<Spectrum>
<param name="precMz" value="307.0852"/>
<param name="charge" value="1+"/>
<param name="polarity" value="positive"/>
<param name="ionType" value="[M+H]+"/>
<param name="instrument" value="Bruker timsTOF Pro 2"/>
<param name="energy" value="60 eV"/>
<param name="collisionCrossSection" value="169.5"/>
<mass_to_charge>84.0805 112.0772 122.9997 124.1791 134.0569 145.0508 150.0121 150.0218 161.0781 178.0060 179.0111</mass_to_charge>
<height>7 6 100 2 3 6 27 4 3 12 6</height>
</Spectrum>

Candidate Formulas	C7H13F3N4O6 (-2.6 ppm), C15H15ClN2O3 (+2.6 ppm), C13H11F5N2O (-4.0 ppm), C7H20Cl2N6OS (-5.6 ppm), C9H20Cl2N2O5 (+9.8 ppm); 69 CHNOPSFCl formulas within 10 ppm
Formula	C15H15ClN2O3
Fragments	178.0060 C9H5ClNO+; 150.0121 C8H5ClN+; 84.0805 C5H10N+
Smiles	c1(Cl)ccc2[nH]c(C(=O)N3CCCC(C(=O)O)C3)cc2c1
Name	1-(5-chloro-1H-indole-2-carbonyl)piperidine-3-carboxylic acid
